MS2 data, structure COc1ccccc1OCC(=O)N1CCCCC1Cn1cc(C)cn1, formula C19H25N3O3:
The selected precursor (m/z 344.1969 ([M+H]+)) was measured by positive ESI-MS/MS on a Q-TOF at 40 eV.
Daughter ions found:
"mz","abundance","ion"
"69.0576","3","C4H7N+"
"82.0653","38","C5H8N+"
"96.0809","16","C6H10N+"
"97.0888","94","C6H11N+"
"111.0680","6","C6H9NO+"
"111.1047","10","C7H13N+"
"122.0364","2",""
"124.0761","7","C7H10NO+"
"126.0919","4","C7H12NO+"
"137.0600","6","C8H9O2+"
"138.0921","7","C8H12NO+"
"139.0997","100","C8H13NO+"
"202.1236","5","C13H16NO+"
"214.1223","3","C14H16NO+"
"230.1177","10","C14H16NO2+"
"231.1250","9","C14H17NO2+"
"247.1201","11",""
"262.1444","20","C15H20NO3+"
